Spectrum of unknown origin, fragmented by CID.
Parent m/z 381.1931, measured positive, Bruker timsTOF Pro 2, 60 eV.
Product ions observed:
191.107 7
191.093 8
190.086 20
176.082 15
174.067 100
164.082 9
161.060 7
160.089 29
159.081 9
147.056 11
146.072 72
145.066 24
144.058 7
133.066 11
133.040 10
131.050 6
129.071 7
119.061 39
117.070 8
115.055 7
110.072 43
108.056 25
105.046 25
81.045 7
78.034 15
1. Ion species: [M+H]+
2. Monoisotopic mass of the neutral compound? 380.1848
3. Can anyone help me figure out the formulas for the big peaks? 190.086 C11H12NO2+, 174.067 C9H8N3O+, 146.072 C8H8N3+, 145.066 C10H9O+, 78.034 C5H4N+
4. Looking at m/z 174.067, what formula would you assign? C9H8N3O+
5. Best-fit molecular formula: C21H24N4O3
6. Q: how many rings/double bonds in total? 12
7. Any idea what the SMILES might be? C(=O)(c1cnc2cc(C)nn2c1C)N1CCCC1c1ccc(OC)c(OC)c1
8. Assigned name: 2-(3,4-dimethoxyphenyl)-1-{2,7-dimethylpyrazolo[1,5-a]pyrimidine-6-carbonyl}pyrrolidine
